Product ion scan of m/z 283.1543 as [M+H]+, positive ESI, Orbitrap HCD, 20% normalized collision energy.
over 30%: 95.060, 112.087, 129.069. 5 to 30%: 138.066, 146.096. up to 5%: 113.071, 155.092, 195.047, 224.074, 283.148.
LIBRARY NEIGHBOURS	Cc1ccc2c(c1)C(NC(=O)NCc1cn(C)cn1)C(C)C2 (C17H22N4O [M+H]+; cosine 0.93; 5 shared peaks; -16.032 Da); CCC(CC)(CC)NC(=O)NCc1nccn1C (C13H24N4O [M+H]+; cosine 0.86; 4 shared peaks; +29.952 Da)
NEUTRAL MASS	282.1481
FORMULA	C16H18N4O
FRAGMENTS	146.096 C10H12N+, 138.066 C6H8N3O+, 129.069 C10H9+, 112.087 C5H10N3+, 95.060 C5H7N2+
SMILES	Cn1ccc(CNC(=O)N2C3CCC2c2ccccc23)n1
